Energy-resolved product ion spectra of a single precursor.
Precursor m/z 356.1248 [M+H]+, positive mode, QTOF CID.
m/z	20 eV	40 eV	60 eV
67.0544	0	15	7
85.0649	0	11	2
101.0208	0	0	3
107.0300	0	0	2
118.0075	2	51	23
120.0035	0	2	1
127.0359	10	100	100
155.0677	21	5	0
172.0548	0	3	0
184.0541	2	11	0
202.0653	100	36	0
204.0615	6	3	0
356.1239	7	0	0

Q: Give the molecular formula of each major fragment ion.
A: 184.0541 C7H10N3OS+; 155.0677 C9H9F2+; 127.0359 C7H5F2+; 118.0075 C2H4N3OS+; 85.0649 C5H9O+; 67.0544 C5H7+
Q: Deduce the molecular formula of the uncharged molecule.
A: C16H19F2N3O2S
Q: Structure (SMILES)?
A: CCC(Sc1n[nH]c(=O)n1CC1CCCO1)c1ccc(F)cc1F
